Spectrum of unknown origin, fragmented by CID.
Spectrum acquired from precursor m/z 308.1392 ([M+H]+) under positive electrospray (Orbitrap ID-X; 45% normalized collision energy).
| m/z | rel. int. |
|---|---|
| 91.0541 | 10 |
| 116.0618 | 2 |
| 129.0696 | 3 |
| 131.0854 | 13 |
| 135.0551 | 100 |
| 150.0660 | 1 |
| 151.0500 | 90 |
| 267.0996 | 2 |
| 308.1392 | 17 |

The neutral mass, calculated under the [M+H]+ assumption, is 308.1392 - 1.0073 = 307.1319 Da.
Candidate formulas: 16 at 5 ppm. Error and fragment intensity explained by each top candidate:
C18H17N3O2 -0.5 ppm, 100%
C8H15F2N9O2 +0.8 ppm, 100%
C9H19FN7O2P -0.9 ppm, 100%
Coverage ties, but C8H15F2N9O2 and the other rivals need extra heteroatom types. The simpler C18H17N3O2 is right (-0.5 ppm; RDBE 12).
Interpretation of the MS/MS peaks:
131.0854 C10H11+, loss of C8H7N3O2
91.0541 C7H7+, loss of C11H11N3O2; benzyl/tropylium
Annotated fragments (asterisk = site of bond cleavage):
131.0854 *C(c1ccccc1)C1CC1
91.0541 *C(*)c1ccccc1
Pretty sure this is Cn1ccc(-c2noc(C(c3ccccc3)C3CC3)n2)cc1=O - formula checks out as C18H17N3O2.
